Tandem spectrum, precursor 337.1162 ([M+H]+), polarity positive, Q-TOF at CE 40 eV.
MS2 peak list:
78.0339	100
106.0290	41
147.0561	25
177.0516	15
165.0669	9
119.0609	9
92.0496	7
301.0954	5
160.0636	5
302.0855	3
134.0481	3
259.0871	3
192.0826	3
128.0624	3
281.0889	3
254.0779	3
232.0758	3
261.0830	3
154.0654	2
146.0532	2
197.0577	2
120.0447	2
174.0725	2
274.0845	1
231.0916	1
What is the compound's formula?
C17H15F3N2O2
Give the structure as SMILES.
O=C(c1ccccn1)N1CC(O)CC1c1ccccc1C(F)(F)F
Which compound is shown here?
1-(pyridine-2-carbonyl)-5-[2-(trifluoromethyl)phenyl]pyrrolidin-3-ol
